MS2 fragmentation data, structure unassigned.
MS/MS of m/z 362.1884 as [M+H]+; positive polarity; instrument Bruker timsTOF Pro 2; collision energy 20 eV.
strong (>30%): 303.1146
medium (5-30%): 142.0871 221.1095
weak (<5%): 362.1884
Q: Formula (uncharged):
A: C19H24FN3O3
Q: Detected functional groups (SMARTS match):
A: amide, benzene ring, piperidine, aryl fluoride
Q: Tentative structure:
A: CCCNC(=O)CCC(=O)N1CCC(c2noc3cc(F)ccc23)CC1
Q: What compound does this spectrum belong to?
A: 4-[4-(6-fluoro-1,2-benzoxazol-3-yl)piperidin-1-yl]-4-oxo-N-propylbutanamide
